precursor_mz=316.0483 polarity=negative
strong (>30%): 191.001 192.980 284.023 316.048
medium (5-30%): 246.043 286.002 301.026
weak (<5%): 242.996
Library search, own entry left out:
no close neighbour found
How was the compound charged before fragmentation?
[M-H]-
Formula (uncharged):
C15H12ClN3O3
Main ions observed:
301.026 C14H8ClN3O3-, 286.002 C13H5ClN3O3-, 284.023 C14H7ClN3O2-, 246.043 C12H9ClN3O-
Neutral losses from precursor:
CH3 (a methyl radical) to 301.026, CH4O (methanol) to 284.023
Calc. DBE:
11
Functional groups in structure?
amide; methoxy; benzene ring; pyridine; aryl chloride
Annotation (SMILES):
COc1c(Cl)cc(-c2nc3ncccc3o2)cc1NC(C)=O
MS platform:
Orbitrap ID-X
Collision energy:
stepped or merged NCE 20/30/60
